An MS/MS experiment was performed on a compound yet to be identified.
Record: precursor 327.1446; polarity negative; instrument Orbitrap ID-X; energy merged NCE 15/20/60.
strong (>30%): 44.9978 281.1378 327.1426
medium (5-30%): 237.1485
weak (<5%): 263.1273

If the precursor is [M+HCOO]-, then M = 327.1446 - 44.9982 = 282.1464 Da.
5 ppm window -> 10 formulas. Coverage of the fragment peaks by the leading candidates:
C15H22O5 -1.2 ppm, 100%
C10H23ClN4O3 +1.9 ppm, 100%
C9H23N4O4P +2.5 ppm, 100%
C8H22N6O3S -3.6 ppm, 100%
C16H23FOS +3.7 ppm, 99%
Parsimony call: C15H22O5 (-1.2 ppm, RDBE 5) beats C10H23ClN4O3, which covers the fragments equally but needs more heteroatom kinds.
Reading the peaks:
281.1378 C15H21O5-, loss of formic acid from the adduct (CH2O2)
237.1485 C14H21O3-, loss of C2H2O4
44.9978 CHO2-, loss of C15H22O5
The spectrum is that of Lactarorufin B, C15H22O5, SMILES CC1(CO)CC2C(O)C3=C(CC(C)(O)C2C1)C(=O)OC3.
The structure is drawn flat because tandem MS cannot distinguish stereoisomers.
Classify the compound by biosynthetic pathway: Terpenoids; Sesquiterpenoids; Lactarane sesquiterpenoids
